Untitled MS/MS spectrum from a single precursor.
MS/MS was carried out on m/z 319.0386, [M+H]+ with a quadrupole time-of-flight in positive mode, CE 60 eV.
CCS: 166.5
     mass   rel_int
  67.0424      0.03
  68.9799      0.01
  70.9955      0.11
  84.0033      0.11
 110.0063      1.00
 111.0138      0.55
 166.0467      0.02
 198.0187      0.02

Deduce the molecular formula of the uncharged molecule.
C12H12F2N2O2S2
What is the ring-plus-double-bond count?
7
Library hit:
2,6-difluoro-N-{[2-(methanesulfonylmethyl)-1,3-thiazol-4-yl]methyl}aniline
Enter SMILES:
CS(=O)(=O)Cc1nc(CNc2c(F)cccc2F)cs1
